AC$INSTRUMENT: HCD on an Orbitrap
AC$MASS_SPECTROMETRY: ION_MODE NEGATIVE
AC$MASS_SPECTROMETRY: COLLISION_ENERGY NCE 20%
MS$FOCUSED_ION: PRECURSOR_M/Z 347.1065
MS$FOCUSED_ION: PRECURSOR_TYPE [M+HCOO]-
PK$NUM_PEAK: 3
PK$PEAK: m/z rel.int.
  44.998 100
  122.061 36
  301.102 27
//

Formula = C16H18N2O2S
Smiles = COc1cccc(NC(=O)NCC2(c3cccs3)CC2)c1
